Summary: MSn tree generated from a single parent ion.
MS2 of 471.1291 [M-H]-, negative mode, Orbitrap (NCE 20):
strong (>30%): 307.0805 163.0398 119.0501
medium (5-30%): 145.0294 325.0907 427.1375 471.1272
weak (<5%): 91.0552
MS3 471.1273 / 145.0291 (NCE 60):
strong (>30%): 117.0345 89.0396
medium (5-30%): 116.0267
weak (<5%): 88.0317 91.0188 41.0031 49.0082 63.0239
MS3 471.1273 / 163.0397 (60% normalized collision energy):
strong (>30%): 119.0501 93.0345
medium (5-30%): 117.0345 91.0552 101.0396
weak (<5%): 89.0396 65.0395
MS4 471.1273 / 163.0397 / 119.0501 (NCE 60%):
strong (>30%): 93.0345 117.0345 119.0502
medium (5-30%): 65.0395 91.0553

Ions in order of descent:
C24H23O10-, minus C15H18O8 gives C9H5O2-
C24H23O10-, minus C15H16O7 gives C9H7O3-, minus CO2 gives C8H7O-
Predicted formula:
C24H24O10
Identify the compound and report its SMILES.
O=C(C=Cc1ccc(O)cc1)OCC1OC(OC(=Cc2ccccc2)C(=O)O)C(O)C(O)C1O
